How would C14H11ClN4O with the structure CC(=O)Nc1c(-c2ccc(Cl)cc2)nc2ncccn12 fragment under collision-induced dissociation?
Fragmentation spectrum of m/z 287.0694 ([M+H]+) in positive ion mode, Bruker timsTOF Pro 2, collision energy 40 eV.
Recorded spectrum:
strong (>30%): 218.049
medium (5-30%): 79.029 80.037 106.040 150.011 165.022 209.082 210.090 244.052 245.059
weak (<5%): 140.026 182.072
Collision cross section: 163.7
